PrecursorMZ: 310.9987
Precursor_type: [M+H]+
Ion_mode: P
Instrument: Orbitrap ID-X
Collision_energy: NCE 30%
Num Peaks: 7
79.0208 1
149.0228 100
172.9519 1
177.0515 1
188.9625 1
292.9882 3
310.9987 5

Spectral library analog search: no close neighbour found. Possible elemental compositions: C13H8Cl2N2O3 (+0.7 ppm), C9H12Cl2F3O2P (+3.3 ppm), C7H9ClF2O9 (+3.6 ppm); 42 CHNOPSFCl formulas within 5 ppm. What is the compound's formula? C13H8Cl2N2O3. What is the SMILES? O=C(Nc1ncc(Cl)cc1Cl)c1ccc2c(c1)OCO2.
